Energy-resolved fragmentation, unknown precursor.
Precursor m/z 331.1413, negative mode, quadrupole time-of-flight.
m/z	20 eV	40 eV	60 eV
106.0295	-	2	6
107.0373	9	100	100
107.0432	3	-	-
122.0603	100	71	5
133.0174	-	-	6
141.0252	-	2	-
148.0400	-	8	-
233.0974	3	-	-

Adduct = [M-H]-
Formula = C16H20N4O4
Smiles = COc1cc(CC(=O)NC2COCC2Oc2cnn(C)c2)ccn1
Name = 2-(2-methoxypyridin-4-yl)-N-[(3S,4S)-4-[(1-methyl-1H-pyrazol-4-yl)oxy]oxolan-3-yl]acetamide
